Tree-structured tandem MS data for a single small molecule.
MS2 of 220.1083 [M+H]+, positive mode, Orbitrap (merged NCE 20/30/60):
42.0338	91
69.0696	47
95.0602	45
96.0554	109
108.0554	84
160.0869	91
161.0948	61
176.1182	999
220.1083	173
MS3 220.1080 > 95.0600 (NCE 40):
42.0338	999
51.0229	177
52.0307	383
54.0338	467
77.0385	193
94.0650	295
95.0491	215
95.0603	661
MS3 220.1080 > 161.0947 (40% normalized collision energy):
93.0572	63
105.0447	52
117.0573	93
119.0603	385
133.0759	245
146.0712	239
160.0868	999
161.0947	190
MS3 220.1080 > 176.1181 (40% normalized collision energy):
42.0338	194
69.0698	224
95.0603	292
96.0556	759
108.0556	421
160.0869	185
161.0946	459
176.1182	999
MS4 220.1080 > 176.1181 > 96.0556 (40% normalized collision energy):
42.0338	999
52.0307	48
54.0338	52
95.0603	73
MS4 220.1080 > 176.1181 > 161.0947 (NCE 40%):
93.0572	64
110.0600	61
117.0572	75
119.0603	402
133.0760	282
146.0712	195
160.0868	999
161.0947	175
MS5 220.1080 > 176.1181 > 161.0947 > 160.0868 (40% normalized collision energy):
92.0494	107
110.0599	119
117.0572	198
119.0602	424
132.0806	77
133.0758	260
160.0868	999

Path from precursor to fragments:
C11H14N3O2+ -(C2H3O2)-> C9H11N3+
C11H14N3O2+ -(CO2)-> C10H14N3+ -(CH3)-> C9H11N3+ -(H)-> C9H10N3+
Question: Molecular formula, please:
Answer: C11H13N3O2
Question: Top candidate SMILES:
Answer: Cc1cc(C(=O)O)c(C)n1-c1cnn(C)c1
